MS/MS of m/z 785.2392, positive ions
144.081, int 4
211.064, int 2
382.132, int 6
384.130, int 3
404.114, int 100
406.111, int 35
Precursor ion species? [2M+Na]+. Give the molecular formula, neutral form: C21H20ClN3O2. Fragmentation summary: 144.081 C10H10N+. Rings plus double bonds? 13. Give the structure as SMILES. Cc1ccc2c(CC(=O)NC3CCN(c4ccc(Cl)cc4)C3=O)c[nH]c2c1. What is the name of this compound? N-[1-(4-chlorophenyl)-2-oxopyrrolidin-3-yl]-2-(6-methyl-1H-indol-3-yl)acetamide. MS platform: Bruker timsTOF Pro 2. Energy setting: stepped 20/40/60 eV. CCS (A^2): 273.1.
